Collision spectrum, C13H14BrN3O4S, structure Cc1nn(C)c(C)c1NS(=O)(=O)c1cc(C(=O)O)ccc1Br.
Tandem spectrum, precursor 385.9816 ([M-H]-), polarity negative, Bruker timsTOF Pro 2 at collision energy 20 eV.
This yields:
78.919(19)
142.881(12)
217.902(3)
218.912(100)
220.914(4)
262.066(8)
341.991(70)
385.982(45)
